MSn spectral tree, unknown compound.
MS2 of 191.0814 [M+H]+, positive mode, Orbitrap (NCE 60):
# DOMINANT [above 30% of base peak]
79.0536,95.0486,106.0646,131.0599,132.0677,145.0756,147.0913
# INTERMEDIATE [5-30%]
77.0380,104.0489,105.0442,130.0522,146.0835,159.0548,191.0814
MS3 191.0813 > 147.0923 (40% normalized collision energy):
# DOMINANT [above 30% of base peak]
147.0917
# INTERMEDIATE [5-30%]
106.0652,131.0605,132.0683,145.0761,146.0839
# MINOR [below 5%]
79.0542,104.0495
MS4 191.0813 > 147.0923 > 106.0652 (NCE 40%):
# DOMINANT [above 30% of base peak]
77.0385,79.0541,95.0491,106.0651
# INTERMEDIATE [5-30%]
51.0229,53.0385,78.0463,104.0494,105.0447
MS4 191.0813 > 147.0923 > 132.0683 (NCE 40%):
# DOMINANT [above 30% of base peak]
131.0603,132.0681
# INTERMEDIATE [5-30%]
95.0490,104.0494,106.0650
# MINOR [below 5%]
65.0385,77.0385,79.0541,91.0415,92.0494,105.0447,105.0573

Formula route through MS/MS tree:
C10H11N2O2+ -(CO2)-> C9H11N2+ -(C2H3N)-> C7H8N+
C10H11N2O2+ -(CO2)-> C9H11N2+ -(CH3)-> C8H8N2+
{"formula": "C10H10N2O2", "smiles": "C(=O)(O)c1ccc2nc(C)n(C)c2c1"}
